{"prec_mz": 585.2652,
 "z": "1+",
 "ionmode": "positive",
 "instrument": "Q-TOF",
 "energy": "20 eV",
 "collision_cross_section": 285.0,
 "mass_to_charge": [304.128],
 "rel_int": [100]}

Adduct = [2M+Na]+
Formula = C13H19N3O4
